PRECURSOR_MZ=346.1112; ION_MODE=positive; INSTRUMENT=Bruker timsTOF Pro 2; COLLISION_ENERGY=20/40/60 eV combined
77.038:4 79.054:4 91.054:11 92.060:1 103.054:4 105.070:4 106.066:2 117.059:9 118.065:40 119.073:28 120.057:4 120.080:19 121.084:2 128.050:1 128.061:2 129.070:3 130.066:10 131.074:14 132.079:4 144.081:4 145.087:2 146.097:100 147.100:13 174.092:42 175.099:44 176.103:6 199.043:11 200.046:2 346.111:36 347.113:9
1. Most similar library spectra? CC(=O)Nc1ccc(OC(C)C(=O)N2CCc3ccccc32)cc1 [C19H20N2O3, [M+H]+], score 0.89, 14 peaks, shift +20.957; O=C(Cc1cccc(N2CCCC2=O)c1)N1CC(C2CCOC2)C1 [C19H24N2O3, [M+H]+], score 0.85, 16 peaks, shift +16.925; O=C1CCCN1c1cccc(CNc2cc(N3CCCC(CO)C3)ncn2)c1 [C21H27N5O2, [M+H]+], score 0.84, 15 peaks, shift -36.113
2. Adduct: [M+H]+
3. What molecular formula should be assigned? C18H19NO4S
4. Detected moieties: amide, sulfone, benzene ring
5. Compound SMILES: C1Cc2ccccc2N1C(=O)C(C)Oc1ccc(S(C)(=O)=O)cc1
